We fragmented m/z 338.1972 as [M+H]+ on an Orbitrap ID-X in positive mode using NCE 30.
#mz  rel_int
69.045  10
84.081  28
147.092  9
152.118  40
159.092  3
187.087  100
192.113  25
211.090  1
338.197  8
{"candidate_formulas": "C11H27N7O3S (+0.9 ppm), C19H23N5O (-1.0 ppm), C16H29F2NO2S (+3.6 ppm); 11 CHNOPSFCl formulas within 5 ppm", "formula": "C19H23N5O", "fragments": "187.087 C11H11N2O+; 152.118 C8H14N3+; 84.081 C5H10N+", "smiles": "CCc1nc2ccccc2n1CC(=O)N1CCCCC1c1ncc[nH]1"}
